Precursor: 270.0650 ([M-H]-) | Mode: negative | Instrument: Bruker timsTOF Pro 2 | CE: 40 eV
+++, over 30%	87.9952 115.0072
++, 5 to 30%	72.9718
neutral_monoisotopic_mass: 271.0724
Formulas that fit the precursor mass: C11H14ClN3O3 (-0.3 ppm), C9H10F5N3O (-7.8 ppm), C8H13F3N3O2P (+9.3 ppm); 28 CHNOPSFCl formulas within 10 ppm
Elemental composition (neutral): C11H14ClN3O3
Q: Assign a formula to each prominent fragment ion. 115.0072 C4H4ClN2-
Which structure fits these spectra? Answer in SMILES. O=C(c1c(Cl)cnn1C)N1CCCC(C(=O)O)C1
